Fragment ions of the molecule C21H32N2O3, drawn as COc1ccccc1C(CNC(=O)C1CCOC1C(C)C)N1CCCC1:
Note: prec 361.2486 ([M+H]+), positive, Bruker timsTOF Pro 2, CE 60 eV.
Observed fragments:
above 30% of base peak: 91.055 [C7H7+], 95.086 [C7H11+], 118.065 [C8H8N+], 121.065 [C8H9O+], 135.070 [C8H9NO+], 150.092 [C9H12NO+]
5-30%: 67.055 [C5H7+], 69.034 [C4H5O+], 69.070 [C5H9+], 72.081 [C4H10N+], 77.039 [C6H5+], 79.055 [C6H7+], 93.070 [C7H9+], 103.055 [C8H7+], 105.070 [C8H9+], 108.057 [C7H8O+], 117.058 [C8H7N+], 123.081 [C8H11O+], 133.059, 161.048
Ion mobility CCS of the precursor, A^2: 190.8
